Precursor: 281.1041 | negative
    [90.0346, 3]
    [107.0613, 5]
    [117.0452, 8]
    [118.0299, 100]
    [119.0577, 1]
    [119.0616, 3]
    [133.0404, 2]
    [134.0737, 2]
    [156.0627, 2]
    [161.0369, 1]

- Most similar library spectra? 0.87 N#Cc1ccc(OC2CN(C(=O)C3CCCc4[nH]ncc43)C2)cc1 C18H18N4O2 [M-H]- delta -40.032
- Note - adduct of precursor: [M-H]-
- Best-fit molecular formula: C15H14N4O2
- Which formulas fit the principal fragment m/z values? 119.0616 C7H7N2-, 118.0299 C7H4NO-, 117.0452 C7H5N2-, 107.0613 C6H7N2-
- If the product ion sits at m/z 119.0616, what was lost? C8H6N2O2
- What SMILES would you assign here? C(=O)(c1cc2ncccc2o1)N1CCCC1c1ncc[nH]1
- Instrument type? Bruker timsTOF Pro 2
- Collision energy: 40 eV
- CCS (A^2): 165.9
